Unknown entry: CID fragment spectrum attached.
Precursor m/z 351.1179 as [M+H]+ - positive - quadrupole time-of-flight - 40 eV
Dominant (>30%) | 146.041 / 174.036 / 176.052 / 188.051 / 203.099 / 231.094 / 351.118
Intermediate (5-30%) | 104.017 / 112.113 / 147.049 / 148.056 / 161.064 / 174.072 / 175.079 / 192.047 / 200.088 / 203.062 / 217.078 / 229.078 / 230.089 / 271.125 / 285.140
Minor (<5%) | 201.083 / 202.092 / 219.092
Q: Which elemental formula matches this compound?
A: C17H19FN2O3S
Q: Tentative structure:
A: CC1(C)CCN(C(=O)c2cnc3ccc(F)cc3c2)CCS1(=O)=O
